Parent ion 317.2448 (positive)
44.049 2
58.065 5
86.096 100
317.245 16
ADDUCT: [M+H]+
FORMULA: C17H28N6
SMILES: CCCN(C)Cc1nc2nc(C)cc(N3CCCCCC3)n2n1
NAME: {[7-(AZEPAN-1-YL)-5-METHYL-[1,2,4]TRIAZOLO[1,5-A]PYRIMIDIN-2-YL]METHYL}(METHYL)PROPYLAMINE
INSTRUMENT: Orbitrap ID-X
COLLISION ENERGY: 30% (normalized)
